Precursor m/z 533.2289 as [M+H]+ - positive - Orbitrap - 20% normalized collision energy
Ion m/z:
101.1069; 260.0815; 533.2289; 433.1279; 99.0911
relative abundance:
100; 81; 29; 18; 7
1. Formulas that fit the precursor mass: C25H33ClF4N4O2 (-2.2 ppm), C29H27F3N6O (+3.3 ppm), C30H41ClO2S2 (-3.8 ppm), C16H37N8O8PS (+4.4 ppm); 198 CHNOPSFCl formulas within 5 ppm
2. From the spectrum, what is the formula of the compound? C29H27F3N6O
3. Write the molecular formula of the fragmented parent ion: C29H28F3N6O+
4. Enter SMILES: Cc1ccc(C(=O)Nc2ccc(CN3CCN(C)CC3)c(C(F)(F)F)c2)cc1C#Cc1cnc2[nH]ncc2c1
